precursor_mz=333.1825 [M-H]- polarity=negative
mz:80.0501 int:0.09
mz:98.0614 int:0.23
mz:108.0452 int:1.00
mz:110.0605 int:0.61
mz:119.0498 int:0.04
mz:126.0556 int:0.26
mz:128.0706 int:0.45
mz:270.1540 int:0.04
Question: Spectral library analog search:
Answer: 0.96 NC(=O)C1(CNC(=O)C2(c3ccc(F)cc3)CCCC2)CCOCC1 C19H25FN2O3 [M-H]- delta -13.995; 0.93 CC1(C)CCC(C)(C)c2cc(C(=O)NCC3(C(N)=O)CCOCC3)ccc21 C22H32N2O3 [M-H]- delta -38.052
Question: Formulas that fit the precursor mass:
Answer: C18H26N2O4 (+1.6 ppm), C19H22N6 (-2.4 ppm), C9H25F3N8S (+6.8 ppm), C15H30N2O4S (-8.5 ppm), C14H22N8O2 (+9.6 ppm); 27 CHNOPSFCl formulas within 10 ppm
Question: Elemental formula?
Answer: C18H26N2O4
Question: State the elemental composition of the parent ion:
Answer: C18H25N2O4-
Question: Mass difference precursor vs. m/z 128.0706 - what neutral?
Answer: C12H15NO2
Question: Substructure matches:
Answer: amide, benzene ring
Question: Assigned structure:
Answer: CCOc1ccc(CCC(=O)NCC2(C(N)=O)CCOCC2)cc1
Question: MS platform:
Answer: Bruker timsTOF Pro 2
Question: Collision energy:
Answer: 60 eV
Question: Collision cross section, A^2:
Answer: 185.0
